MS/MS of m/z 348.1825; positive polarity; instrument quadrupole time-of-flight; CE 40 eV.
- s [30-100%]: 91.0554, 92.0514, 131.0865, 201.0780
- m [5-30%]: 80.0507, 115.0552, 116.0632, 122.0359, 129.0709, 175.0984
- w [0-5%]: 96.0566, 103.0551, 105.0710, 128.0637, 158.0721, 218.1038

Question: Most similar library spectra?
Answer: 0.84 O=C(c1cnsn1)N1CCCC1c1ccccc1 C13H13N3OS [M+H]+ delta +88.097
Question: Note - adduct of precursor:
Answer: [M+H]+
Question: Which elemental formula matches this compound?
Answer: C20H21N5O
Question: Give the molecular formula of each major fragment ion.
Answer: 201.0780 C10H9N4O+; 131.0865 C10H11+; 129.0709 C10H9+; 92.0514 C6H6N+; 91.0554 C7H7+
Question: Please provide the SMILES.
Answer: O=C(NCC1CC1c1ccccc1)Nc1ccn(Cc2ccncc2)n1
